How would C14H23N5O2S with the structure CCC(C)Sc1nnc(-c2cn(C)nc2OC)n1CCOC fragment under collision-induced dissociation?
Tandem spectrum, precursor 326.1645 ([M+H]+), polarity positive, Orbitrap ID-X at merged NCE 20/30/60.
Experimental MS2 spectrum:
* 270.102, 100 "C10H16N5O2S+"
* 326.164, 83 "C14H24N5O2S+"
* 59.049, 35 "C3H7O+"
* 212.060, 18 "C7H10N5OS+"
* 138.066, 9
* 238.076, 8 "C9H12N5OS+"
* 223.052, 4
* 197.036, 4
